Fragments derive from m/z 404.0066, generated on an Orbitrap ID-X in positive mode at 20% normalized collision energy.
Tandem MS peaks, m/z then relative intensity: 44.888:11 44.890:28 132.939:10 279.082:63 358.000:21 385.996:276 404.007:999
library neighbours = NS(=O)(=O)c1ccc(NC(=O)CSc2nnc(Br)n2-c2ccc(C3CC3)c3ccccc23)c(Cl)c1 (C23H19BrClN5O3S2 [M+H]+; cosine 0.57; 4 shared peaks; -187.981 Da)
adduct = [M+H]+
formula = C17H14BrN3O2S
fragments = 385.996 C17H13BrN3OS+, 279.082 C16H13N3S+
neutral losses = H2O (water) to 385.996
class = Triazoles
name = Lesinurad
smiles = C1CC1c1ccc(-n2c(Br)nnc2SCC(=O)O)c2ccccc12
